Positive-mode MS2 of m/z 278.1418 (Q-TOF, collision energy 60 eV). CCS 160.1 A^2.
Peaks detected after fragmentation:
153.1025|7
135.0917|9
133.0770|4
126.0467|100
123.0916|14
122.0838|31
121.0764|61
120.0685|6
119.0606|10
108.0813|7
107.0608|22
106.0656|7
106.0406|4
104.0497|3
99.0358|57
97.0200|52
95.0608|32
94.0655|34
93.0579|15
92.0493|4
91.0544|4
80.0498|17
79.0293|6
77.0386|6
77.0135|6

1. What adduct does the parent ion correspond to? [M+H]+
2. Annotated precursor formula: C13H17FN5O+
3. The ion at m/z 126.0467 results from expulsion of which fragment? C8H12N2O
4. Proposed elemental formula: C13H16FN5O
5. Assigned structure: Cn1cc(C2OCCC2CNc2ncc(F)cn2)cn1
